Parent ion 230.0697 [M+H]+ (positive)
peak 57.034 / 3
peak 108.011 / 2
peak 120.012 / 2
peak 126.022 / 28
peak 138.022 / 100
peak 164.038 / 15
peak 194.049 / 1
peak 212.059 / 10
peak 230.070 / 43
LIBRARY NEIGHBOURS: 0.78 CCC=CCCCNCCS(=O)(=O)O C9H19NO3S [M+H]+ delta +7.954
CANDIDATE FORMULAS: C5H13FN3O4P (-1.5 ppm), C6H15NO6S (+1.8 ppm), C7H11N5O2S (-4.0 ppm), C7H17ClNO3P (-4.5 ppm); 7 CHNOPSFCl formulas within 5 ppm
FORMULA: C6H15NO6S
NEUTRAL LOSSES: H2O (water) to 212.059
SMILES: O=S(=O)(O)CCNC(CO)(CO)CO
NAME: TES
INSTRUMENT: Orbitrap ID-X
COLLISION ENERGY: 20% (normalized)
